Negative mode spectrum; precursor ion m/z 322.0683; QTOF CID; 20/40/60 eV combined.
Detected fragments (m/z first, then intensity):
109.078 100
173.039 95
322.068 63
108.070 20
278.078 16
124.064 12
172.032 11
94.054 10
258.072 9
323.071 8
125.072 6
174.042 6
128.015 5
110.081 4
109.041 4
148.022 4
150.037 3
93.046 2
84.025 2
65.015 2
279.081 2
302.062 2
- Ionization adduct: [M-H]-
- Formula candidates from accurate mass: C10H13F3N5O2P (-1.0 ppm), C11H15F2N3O4S (+1.4 ppm), C14H9N7O3 (-3.4 ppm), C13H17Cl2F2N3 (-3.7 ppm); 76 CHNOPSFCl formulas within 10 ppm
- Formula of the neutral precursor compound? C11H15F2N3O4S
- Exercise: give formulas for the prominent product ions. 173.039 C6H9N2O2S-; 109.078 C6H9N2-; 108.070 C6H8N2-
- Which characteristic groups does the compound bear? carboxylic acid; sulfonamide; pyrrolidine; imidazole
- What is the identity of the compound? (2R)-4,4-difluoro-1-{[2-(propan-2-yl)-1H-imidazol-4-yl]sulfonyl}pyrrolidine-2-carboxylic acid
- Elucidated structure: CC(C)c1nc(S(=O)(=O)N2CC(F)(F)CC2C(=O)O)c[nH]1
